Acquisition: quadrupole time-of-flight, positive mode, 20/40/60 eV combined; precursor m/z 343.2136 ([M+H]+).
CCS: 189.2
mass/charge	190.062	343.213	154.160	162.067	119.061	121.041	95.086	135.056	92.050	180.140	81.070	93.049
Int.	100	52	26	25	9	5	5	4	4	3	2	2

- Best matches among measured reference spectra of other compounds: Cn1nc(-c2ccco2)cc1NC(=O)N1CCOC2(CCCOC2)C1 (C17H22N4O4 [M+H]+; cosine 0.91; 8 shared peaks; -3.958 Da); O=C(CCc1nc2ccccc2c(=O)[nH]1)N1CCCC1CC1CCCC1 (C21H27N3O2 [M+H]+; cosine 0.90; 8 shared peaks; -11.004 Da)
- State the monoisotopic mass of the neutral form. 342.2056
- What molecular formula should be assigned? C19H26N4O2
- Assign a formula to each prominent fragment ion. 190.062 C9H8N3O2+; 180.140 C11H18NO+; 162.067 C8H8N3O+; 154.160 C10H20N+; 135.056 C7H7N2O+; 119.061 C7H7N2+; 95.086 C7H11+; 92.050 C6H6N+
- Can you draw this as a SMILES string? N1(C(=O)Nc2cc(-c3ccco3)nn2C)CCCC2(CCCCC2)C1
